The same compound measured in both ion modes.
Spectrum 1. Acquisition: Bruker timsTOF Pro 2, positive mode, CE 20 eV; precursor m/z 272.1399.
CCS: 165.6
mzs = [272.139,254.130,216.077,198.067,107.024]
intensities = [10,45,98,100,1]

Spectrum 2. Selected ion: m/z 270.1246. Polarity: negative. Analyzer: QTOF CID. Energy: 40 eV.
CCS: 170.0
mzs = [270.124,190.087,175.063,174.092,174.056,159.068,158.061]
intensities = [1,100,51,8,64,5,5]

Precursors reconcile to 271.1326 from 272.1399 as [M+H]+, 271.1319 from 270.1246 as [M-H]-.
FORMULA: C15H17N3O2
FRAGMENTS: from the [M-H]- precursor, 190.087 C11H12NO2-, 175.063 C10H9NO2-, 174.092 C11H12NO-, 174.056 C10H8NO2-, 159.068 C10H9NO-
SMILES: CC(C)(C)c1ccc(O)c(NC(=O)c2cnccn2)c1
